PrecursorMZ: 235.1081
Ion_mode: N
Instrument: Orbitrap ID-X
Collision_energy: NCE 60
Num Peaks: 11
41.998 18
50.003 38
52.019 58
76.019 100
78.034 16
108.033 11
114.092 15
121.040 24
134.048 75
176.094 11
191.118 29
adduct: [M-H]-
neutral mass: 236.1161
fragments: 191.118 C11H15N2O-, 134.048 C7H6N2O-, 121.040 C6H5N2O-, 76.019 C5H2N-, 41.998 CNO-
diagnostic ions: 41.998 = cyanate
formula: C12H16N2O3
groups: carboxylic acid, amide, pyridine
smiles: CC(C)(C)CNC(=O)c1ccc(C(=O)O)cn1
name: 6-[(2,2-dimethylpropyl)carbamoyl]pyridine-3-carboxylic acid
